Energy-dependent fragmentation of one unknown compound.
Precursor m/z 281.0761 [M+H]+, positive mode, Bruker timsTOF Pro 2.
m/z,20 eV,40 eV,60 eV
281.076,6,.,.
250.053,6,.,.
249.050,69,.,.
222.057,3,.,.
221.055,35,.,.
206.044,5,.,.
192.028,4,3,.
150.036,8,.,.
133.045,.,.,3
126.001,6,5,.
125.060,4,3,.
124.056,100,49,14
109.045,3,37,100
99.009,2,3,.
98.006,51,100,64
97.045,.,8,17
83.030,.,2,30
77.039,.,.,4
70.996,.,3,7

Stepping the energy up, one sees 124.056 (C7H7FN+) lose its lead to 109.045 (C7H6F+).
Main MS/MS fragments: 249.050 C12H10FN2OS+; 221.055 C11H10FN2S+; 124.056 C7H7FN+; 109.045 C7H6F+; 98.006 C4H4NS+; 97.045 C6H6F+
Composition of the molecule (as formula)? C13H13FN2O2S
Candidate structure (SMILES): COCc1ncc(C(=O)NCc2ccc(F)cc2)s1
